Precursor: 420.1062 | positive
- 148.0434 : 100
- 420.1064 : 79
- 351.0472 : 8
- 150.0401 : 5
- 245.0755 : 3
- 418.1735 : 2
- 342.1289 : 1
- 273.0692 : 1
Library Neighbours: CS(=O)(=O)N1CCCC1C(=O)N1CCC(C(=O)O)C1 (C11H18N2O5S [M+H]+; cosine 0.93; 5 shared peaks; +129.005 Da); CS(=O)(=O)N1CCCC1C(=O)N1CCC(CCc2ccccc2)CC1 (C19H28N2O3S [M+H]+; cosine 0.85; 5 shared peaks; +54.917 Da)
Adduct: [M+H]+
Neutral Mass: 419.0985
Formula: C16H22FN3O5S2
Precursor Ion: C16H23FN3O5S2+
Smiles: CS(=O)(=O)N1CCCC1C(=O)N1CCN(S(=O)(=O)c2ccccc2F)CC1
Name: 1-(2-fluorobenzenesulfonyl)-4-(1-methanesulfonylpyrrolidine-2-carbonyl)piperazine
Instrument: Bruker timsTOF Pro 2
Collision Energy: 20 eV
Ccs: 191.5
